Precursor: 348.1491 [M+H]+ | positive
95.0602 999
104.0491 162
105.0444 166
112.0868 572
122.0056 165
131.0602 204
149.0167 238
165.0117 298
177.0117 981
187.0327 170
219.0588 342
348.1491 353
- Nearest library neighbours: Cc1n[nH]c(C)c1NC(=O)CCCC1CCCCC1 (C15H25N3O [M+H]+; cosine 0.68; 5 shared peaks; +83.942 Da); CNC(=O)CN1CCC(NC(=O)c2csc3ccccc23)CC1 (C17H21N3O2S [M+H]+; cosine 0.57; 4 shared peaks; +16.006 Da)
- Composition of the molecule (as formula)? C16H21N5O2S
- Peak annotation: 177.0117 C8H5N2OS+; 112.0868 C5H10N3+; 95.0602 C5H7N2+
- Identify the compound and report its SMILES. CCCCNc1cc(C#N)ccc1S(=O)(=O)NCCc1cn[nH]c1
- Which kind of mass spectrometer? Orbitrap ID-X
- Collision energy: merged NCE 20/30/60
